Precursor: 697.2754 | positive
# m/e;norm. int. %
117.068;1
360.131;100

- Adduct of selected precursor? [2M+Na]+
- State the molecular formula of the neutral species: C19H19N3O3
- Structure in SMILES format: COc1ccc(C(=O)NCCc2coc(-c3ccc(C)cc3)n2)nc1
- Library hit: 5-methoxy-N-{2-[2-(4-methylphenyl)-1,3-oxazol-4-yl]ethyl}pyridine-2-carboxamide
- Instrument: Bruker timsTOF Pro 2
- Collision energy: 60 eV
- CCS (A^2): 261.5
